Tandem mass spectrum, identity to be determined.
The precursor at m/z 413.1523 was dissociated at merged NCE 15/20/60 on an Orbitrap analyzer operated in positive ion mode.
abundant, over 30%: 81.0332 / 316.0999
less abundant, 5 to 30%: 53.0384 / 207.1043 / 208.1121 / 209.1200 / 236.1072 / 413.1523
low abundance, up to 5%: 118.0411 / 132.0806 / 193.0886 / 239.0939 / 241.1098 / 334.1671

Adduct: [M+H]+
Neutral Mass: 412.1457
Precursor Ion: C22H25N2O4S+
Fragments: 316.0999 C17H18NO3S+, 236.1072 C16H14NO+, 81.0332 C5H5O+
Formula: C22H24N2O4S
Rdbe: 12
Groups: amide; aniline nitrogen; sulfonamide; benzene ring; furan
Smiles: Cc1ccc(N(Cc2ccc(C(=O)NCc3ccco3)cc2)S(C)(=O)=O)cc1C
